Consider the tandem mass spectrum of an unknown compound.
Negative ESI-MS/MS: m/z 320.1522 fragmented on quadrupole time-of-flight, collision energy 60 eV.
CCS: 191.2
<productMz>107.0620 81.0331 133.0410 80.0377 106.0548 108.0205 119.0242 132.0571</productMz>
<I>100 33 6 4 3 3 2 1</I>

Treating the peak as [M-H]- leaves a neutral of 320.1522 + 1.0073 = 321.1595 Da.
Mass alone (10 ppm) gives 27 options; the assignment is C18H19N5O, error +1.6 ppm, RDBE 12.
So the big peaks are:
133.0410 C7H5N2O-, loss of C11H13N3
107.0620 C6H7N2-, loss of C12H11N3O
106.0548 C6H6N2-, loss of C12H12N3O
80.0377 C4H4N2-, loss of C14H14N3O
This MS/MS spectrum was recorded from [nH]1cc(C(=O)Nc2cnn(C(C)c3ccccc3)c2)c(C2CC2)n1, which has the formula C18H19N5O.
